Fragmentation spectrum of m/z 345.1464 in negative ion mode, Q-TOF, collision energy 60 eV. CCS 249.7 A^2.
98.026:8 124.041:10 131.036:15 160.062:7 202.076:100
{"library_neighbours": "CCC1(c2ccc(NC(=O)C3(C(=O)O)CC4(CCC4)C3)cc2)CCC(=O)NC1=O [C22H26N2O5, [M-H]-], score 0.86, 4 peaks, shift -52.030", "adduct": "[M-H]-", "neutral_mass": "346.1529", "formula": "C18H22N2O5", "groups": "carboxylic acid; amide; imide; benzene ring", "smiles": "CCC1(c2ccc(NC(=O)C(C)(C)C(=O)O)cc2)CCC(=O)NC1=O"}
